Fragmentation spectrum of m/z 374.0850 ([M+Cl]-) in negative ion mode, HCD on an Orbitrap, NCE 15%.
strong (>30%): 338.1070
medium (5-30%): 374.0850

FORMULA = C17H17N5OS
FRAGMENTS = 338.1070 C17H16N5OS-
GROUPS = amide, thioether, benzene ring, pyridine
SMILES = CCn1c(SCC(=O)Nc2ccccc2)nnc1-c1cccnc1
